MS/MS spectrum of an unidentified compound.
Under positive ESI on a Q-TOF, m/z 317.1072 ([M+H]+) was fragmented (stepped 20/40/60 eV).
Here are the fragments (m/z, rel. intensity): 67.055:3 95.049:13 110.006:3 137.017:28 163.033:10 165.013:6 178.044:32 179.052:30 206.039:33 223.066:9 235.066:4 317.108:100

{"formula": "C15H16N4O2S", "smiles": "Cc1nc(N)c2c(C)c(C(=O)NCCc3ccco3)sc2n1"}
